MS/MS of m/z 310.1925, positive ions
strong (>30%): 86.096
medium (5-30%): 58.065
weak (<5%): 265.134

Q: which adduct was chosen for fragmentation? [M+H]+. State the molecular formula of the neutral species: C19H23N3O. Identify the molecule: Benzydamine. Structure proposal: CN(C)CCCOc1nn(Cc2ccccc2)c2ccccc12. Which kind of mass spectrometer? Orbitrap ID-X. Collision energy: NCE 30%.
